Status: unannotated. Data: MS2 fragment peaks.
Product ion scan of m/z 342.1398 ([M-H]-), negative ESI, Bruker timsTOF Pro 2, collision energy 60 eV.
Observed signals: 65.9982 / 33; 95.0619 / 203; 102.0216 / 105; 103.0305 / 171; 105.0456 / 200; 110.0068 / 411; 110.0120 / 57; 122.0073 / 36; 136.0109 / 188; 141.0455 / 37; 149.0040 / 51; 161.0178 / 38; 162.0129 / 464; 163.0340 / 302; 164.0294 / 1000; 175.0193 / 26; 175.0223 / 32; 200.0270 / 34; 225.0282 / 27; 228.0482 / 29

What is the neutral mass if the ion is [M-H]-? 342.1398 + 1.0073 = 343.1471 Da.
Mass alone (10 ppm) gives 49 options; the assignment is C17H21N5OS, error +1.2 ppm, RDBE 10.
Key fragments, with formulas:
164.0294 C7H6N3S-, loss of C10H14N2O
163.0340 C8H7N2S-, loss of C9H13N3O
162.0129 C7H4N3S-, loss of C10H16N2O
161.0178 C8H5N2S-, loss of C9H15N3O
136.0109 C6H4N2S-, loss of C11H16N3O
105.0456 C6H5N2-, loss of C11H15N3OS
103.0305 C6H3N2-, loss of C11H17N3OS
102.0216 C6H2N2-, loss of C11H18N3OS
95.0619 C5H7N2-, loss of C12H13N3OS
Bond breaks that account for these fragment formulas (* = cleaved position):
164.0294 *Nc1ncnc2sc(C)cc12
162.0129 *Nc1ncnc2sc(C)cc12
136.0109 *c1cc2c(*)ncnc2s1
105.0456 *C(*)c1cnn(CC)c1
Structure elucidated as Cc1cc2c(NC3CCCOC3c3cnn(CC)c3)ncnc2s1; its formula is C17H21N5OS.
